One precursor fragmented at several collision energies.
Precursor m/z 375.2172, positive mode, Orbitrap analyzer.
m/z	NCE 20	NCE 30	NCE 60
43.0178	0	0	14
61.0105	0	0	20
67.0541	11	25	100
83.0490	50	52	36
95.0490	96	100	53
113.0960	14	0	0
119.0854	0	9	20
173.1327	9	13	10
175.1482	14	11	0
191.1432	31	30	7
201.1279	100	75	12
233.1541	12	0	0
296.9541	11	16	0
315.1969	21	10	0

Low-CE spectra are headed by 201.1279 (C14H17O+); high-CE spectra are headed by 67.0541 (C5H7+).
- What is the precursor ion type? [M+H-2H2O]+
- Main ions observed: 315.1969 C20H27O3+; 233.1541 C15H21O2+; 201.1279 C14H17O+; 191.1432 C13H19O+; 119.0854 C9H11+; 113.0960 C7H13O+; 95.0490 C6H7O+; 83.0490 C5H7O+
- State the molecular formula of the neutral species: C22H34O7
- Chemical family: Lipids and lipid-like molecules > Prenol lipids > Triterpenoids
- What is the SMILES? C=CC1(C)CC(=O)C2(O)C(C)(O1)C(OC(C)=O)C(O)C1C(C)(C)CCC(O)C12C
- Common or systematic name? forskolin
- Which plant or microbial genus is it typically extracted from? Plectranthus
